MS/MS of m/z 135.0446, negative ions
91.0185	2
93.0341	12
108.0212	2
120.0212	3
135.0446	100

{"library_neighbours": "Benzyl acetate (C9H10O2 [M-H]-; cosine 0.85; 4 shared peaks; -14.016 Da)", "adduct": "[M-H]-", "neutral_mass": "136.0524", "formula": "C8H8O2", "precursor_ion": "C8H7O2-", "smiles": "CC(=O)c1ccc(O)cc1", "name": "4'-Hydroxyacetophenone", "reported_from": "Picea abies, Dysoxylum lenticellare, among others", "instrument": "Orbitrap ID-X", "collision_energy": "20% (normalized)"}
